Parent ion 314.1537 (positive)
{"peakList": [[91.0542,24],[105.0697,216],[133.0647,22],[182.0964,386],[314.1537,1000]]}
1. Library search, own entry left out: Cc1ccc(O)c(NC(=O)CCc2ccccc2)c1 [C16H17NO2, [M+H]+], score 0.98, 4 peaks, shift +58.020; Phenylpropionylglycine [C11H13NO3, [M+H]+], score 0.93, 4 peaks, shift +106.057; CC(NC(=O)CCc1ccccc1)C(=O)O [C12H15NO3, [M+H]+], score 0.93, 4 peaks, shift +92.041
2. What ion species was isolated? [M+H]+
3. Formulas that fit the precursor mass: C22H19NO (-0.8 ppm), C12H25F2N3S2 (+2.0 ppm), C19H20FNO2 (-4.4 ppm); 19 CHNOPSFCl formulas within 5 ppm
4. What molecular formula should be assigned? C22H19NO
5. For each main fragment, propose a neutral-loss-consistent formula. 182.0964 C13H12N+; 105.0697 C8H9+
6. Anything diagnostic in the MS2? 91.0542 = benzyl/tropylium
7. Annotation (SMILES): C(CC(=O)Nc1ccc2c(c1)Cc1ccccc1-2)c1ccccc1
8. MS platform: Orbitrap ID-X
9. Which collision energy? NCE 20%
